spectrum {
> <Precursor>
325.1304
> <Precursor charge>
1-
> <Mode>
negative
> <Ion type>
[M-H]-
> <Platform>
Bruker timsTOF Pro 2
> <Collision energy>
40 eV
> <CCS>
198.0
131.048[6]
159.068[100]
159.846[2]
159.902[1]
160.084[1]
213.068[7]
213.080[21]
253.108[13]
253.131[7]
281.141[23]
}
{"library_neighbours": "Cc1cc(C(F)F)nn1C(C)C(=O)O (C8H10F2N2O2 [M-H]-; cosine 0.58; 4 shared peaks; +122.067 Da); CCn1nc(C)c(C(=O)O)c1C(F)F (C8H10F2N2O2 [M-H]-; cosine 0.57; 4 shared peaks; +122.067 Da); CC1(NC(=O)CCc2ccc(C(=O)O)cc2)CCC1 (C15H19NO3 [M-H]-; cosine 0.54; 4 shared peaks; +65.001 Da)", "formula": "C17H18N4O3", "fragments": "281.141 C16H17N4O-, 213.080 C11H9N4O-, 159.068 C8H7N4-", "groups": "carboxylic acid; amide; benzene ring", "smiles": "O=C(O)C1(C(=O)Nc2cccc(-c3nnc[nH]3)c2)CC2(CCC2)C1", "name": "2-{[3-(4H-1,2,4-triazol-3-yl)phenyl]carbamoyl}spiro[3.3]heptane-2-carboxylic acid"}
